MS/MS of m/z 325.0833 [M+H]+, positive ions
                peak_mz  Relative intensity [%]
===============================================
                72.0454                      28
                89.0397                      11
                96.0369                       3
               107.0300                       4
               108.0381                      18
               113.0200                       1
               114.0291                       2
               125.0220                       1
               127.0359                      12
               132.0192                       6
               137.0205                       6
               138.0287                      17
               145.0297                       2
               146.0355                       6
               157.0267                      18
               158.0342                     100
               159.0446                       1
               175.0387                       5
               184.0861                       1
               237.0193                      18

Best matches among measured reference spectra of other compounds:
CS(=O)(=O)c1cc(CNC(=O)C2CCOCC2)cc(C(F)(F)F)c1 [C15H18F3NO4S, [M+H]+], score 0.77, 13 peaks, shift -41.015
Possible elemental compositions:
C12H15F3N2O3S (+1.5 ppm), C7H19ClFN4O5P (-1.7 ppm), C10H15ClF2N6S (+7.6 ppm), C8H17ClF3N4O2P (+9.4 ppm); 87 CHNOPSFCl formulas within 10 ppm
Best-fit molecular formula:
C12H15F3N2O3S
Key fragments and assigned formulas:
237.0193 C9H8F3O2S+; 158.0342 C8H5F3+; 157.0267 C8H4F3+; 127.0359 C7H5F2+; 72.0454 C3H6NO+
Present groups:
sulfone, urea, benzene ring, trifluoromethyl
Best-matching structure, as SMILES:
CN(C)C(=O)NCc1cc(C(F)(F)F)cc(S(C)(=O)=O)c1
MS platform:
Bruker timsTOF Pro 2
Energy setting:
60 eV
Collision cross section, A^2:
174.8
